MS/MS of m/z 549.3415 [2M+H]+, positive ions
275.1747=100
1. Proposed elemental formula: C16H22N2O2
2. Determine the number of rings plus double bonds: 7
3. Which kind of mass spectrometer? Bruker timsTOF Pro 2
4. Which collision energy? 20 eV
